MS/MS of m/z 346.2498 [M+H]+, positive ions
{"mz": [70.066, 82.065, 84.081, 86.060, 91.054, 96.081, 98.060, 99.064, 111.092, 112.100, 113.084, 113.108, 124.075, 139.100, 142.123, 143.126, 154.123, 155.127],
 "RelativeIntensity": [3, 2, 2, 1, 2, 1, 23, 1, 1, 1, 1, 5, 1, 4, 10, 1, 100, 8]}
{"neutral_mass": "345.2416", "candidate_formulas": "C17H32FN3O3 (-0.7 ppm), C20H31N3O2 (+2.6 ppm), C19H36ClNO2 (-2.7 ppm), C17H35N3O2S (-7.2 ppm), C18H30F3N3 (+9.7 ppm); 14 CHNOPSFCl formulas within 10 ppm", "formula": "C20H31N3O2", "fragments": "154.123 C9H16NO+, 142.123 C8H16NO+, 98.060 C5H8NO+", "smiles": "Cc1ccccc1NC(=O)CCN1CCCN(C(=O)C(C)(C)C)CC1", "instrument": "Bruker timsTOF Pro 2", "collision_energy": "60 eV", "ccs": "185.6"}
